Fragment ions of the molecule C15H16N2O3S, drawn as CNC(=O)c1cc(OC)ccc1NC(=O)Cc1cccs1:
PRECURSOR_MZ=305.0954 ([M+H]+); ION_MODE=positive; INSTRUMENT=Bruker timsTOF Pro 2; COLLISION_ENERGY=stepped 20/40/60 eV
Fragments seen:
minor, <5%: [122.061 [C7H8NO+], 150.056 [C8H8NO2+], 176.035 [C9H6NO3+], 120.044 [C7H6NO+], 134.061 [C8H8NO+]]
intermediate, 5-30%: [162.055 [C9H8NO2+]]
dominant, >30%: [274.054 [C14H12NO3S+], 97.012 [C5H5S+]]
CCS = 241.7
